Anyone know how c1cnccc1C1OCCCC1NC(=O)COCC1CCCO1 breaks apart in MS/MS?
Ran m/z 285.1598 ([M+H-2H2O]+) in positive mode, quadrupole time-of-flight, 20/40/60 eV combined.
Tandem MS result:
Strong [above 30% of base peak]	116.050 173.108 285.160
Medium [5-30%]	69.034 89.039 113.060
